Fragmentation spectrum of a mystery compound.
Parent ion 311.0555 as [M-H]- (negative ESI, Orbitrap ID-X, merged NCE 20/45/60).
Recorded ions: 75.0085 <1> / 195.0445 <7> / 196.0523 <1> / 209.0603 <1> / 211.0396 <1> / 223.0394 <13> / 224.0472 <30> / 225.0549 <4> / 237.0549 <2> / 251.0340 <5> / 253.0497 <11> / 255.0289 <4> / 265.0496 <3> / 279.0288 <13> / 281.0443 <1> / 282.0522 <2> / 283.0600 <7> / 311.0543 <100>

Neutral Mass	312.0634
Precursor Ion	C17H11O6-
Neutral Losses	CO (carbon monoxide) to 283.0600; CH4O (methanol) to 279.0288
Formula	C17H12O6
Rdbe	12
Name	aloesaponarin I
Smiles	COC(=O)c1c(O)cc2c(c1C)C(=O)c1c(O)cccc1C2=O
